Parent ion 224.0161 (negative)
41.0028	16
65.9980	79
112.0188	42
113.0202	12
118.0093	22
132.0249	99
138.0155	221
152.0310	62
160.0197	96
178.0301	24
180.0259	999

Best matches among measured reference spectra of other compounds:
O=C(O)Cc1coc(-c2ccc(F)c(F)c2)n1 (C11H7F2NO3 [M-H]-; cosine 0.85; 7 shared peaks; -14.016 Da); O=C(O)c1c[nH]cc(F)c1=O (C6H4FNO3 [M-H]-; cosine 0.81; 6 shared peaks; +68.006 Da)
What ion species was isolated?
[M-H]-
Which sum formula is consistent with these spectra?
C10H5F2NO3
Rings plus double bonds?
8
Annotation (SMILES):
O=C(O)c1c[nH]c2cc(F)c(F)cc2c1=O
Which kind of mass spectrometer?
Orbitrap ID-X
Collision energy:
NCE 60
